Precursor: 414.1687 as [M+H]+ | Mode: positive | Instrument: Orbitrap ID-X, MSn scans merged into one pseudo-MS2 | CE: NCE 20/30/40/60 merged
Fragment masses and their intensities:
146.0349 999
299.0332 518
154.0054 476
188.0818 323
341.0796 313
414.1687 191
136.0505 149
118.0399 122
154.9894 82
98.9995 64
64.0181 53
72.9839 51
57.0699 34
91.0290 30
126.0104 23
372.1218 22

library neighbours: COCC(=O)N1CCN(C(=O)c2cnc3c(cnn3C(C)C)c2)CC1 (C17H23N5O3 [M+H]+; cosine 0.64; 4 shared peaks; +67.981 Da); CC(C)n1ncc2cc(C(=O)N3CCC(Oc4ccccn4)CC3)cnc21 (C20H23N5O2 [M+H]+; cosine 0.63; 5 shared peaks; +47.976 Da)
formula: C21H24ClN5O2
precursor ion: C21H25ClN5O2+
fragments: 341.0796 C17H14ClN4O2+; 299.0332 C14H8ClN4O2+; 188.0818 C10H10N3O+; 154.0054 C7H5ClNO+; 146.0349 C7H4N3O+; 118.0399 C6H4N3+; 64.0181 C4H2N+; 57.0699 C4H9+
smiles: CC(C)CNC(=O)c1ccc(NC(=O)c2cnc3c(cnn3C(C)C)c2)cc1Cl
